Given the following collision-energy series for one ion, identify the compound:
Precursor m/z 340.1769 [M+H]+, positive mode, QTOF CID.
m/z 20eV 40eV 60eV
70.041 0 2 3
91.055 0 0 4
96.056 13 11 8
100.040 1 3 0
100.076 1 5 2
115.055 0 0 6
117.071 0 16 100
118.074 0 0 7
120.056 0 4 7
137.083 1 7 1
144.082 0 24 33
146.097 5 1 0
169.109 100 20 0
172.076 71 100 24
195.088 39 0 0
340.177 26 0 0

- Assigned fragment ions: 195.088 C8H11N4O2+; 172.076 C11H10NO+; 169.109 C7H13N4O+; 144.082 C10H10N+; 96.056 C4H6N3+
- Give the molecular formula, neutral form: C18H21N5O2
- Output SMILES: COC1CC(c2ncn[nH]2)N(C(=O)c2cc3c(C)cc(C)cc3[nH]2)C1
